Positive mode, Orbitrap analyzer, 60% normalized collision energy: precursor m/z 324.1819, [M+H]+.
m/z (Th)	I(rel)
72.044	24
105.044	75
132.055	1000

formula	C18H21N5O
fragments	132.055 C7H6N3+
groups	amide, aniline nitrogen, benzene ring, pyrazole, pyrimidine
smiles	c1cnn2cc(CNc3ccc(C(=O)N(CC)CC)cc3)cnc12
